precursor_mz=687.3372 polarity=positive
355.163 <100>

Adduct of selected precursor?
[2M+Na]+
Formula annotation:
C18H24N2O4
Precursor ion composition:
C36H48N4NaO8+
MS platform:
Bruker timsTOF Pro 2
CE:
40 eV
Collision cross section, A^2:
257.6
